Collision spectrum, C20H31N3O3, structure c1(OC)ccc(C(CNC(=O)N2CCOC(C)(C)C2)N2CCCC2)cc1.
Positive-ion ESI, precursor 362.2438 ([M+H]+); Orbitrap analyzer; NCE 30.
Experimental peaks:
# STRONG, > 30 %
291.1706 [C16H23N2O3+] / 142.0858 [C7H12NO2+] / 116.1066 [C6H14NO+]
# MEDIUM, 5–30 %
150.0909 [C9H12NO+] / 73.0643 [C4H9O+]
# WEAK, ≤ 5 %
70.0285 [C3H4NO+] / 121.0642 [C8H9O+] / 72.0804 [C4H10N+] / 176.0699 [C10H10NO2+]
